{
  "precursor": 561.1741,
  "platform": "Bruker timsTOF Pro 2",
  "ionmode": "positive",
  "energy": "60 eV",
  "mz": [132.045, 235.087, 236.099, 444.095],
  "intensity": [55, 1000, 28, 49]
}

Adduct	[2M+H]+
Neutral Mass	280.0848
Formula	C16H12N2O3
Precursor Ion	C32H25N4O6+
Fragments	235.087 C15H11N2O+, 132.045 C8H6NO+
Smiles	c1(C(=O)Nc2cccc(CC(=O)O)c2)cccc(C#N)c1
